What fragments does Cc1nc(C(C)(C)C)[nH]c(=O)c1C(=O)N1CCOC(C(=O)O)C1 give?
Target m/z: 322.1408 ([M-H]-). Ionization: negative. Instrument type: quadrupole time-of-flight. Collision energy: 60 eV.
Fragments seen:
# SMALL
112.040 [C5H6NO2-]
# MEDIUM
109.040 [C5H5N2O-] / 122.049 / 123.056 / 130.051 [C5H8NO3-] / 149.072 [C8H9N2O-] / 175.075 / 191.083 [C10H11N2O2-] / 204.114 [C11H14N3O-] / 234.125 [C12H16N3O2-]
# LARGE
165.103 [C9H13N2O-] / 190.098 [C10H12N3O-]
